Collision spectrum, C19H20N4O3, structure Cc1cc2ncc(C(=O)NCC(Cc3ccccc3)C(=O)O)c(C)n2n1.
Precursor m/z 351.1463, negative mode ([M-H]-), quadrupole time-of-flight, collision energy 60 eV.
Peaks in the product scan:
s (30-100%)	146.072 [C8H8N3-]
m (5-30%)	131.048	119.060	116.049
w (0-5%)	145.064 [C10H9O-]	106.041	103.043	91.031
